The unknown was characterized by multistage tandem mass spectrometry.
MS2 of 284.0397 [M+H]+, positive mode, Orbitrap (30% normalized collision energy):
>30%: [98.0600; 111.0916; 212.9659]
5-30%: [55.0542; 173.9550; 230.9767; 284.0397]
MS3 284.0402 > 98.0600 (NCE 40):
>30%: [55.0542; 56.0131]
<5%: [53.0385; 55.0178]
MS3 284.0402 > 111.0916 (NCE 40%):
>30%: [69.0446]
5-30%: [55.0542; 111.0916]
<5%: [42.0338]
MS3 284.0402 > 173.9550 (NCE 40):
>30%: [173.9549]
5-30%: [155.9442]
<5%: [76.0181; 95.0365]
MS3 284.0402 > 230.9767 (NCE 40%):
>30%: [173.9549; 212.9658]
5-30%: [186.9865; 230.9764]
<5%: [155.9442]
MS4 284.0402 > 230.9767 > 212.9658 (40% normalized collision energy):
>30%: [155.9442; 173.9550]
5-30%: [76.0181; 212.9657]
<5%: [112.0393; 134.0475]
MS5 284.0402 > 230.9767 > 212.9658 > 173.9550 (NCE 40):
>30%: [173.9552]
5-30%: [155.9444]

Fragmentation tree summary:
C11H15BrN3O+ -(C6H7BrN2)-> C5H8NO+
C11H15BrN3O+ -(C5H4BrNO)-> C6H11N2+
{"formula": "C11H14BrN3O", "name": "N-(5-bromopyridin-2-yl)-N-methylpyrrolidine-1-carboxamide", "smiles": "CN(C(=O)N1CCCC1)c1ccc(Br)cn1"}
